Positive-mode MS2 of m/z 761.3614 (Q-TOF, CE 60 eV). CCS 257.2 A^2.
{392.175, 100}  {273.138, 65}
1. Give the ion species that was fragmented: [2M+Na]+
2. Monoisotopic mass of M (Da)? 369.1853
3. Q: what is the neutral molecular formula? C21H24FN3O2
4. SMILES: CN(Cc1cccc(F)c1)C(=O)C1CCN(C(=O)Nc2ccccc2)CC1
5. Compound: N4-[(3-fluorophenyl)methyl]-N4-methyl-N1-phenylpiperidine-1,4-dicarboxamide
